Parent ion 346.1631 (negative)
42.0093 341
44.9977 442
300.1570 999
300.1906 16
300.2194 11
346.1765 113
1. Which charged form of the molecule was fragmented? [M+HCOO]-
2. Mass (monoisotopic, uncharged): 301.1651
3. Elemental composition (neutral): C14H19N7O
4. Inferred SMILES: CCCn1nnnc1NCc1ccc2c(c1)n(C)c(=O)n2C
5. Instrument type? Orbitrap ID-X
6. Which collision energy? NCE 20
